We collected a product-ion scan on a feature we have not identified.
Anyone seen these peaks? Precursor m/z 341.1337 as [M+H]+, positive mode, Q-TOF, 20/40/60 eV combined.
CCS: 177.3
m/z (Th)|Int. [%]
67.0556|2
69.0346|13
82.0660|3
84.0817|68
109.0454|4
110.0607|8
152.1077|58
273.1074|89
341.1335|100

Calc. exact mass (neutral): 340.1257
Major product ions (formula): 273.1074 C12H18FN2O2S+; 84.0817 C5H10N+; 69.0346 C4H5O+
Which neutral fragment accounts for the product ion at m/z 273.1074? C4H4O
Empirical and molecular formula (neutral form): C16H21FN2O3S
Anyone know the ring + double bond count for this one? 7
Q: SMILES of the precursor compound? Cc1cc(F)cc(S(=O)(=O)NC2CCN(C(=O)C3CC3)CC2)c1
Which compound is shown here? N-(1-cyclopropanecarbonylpiperidin-4-yl)-3-fluoro-5-methylbenzene-1-sulfonamide
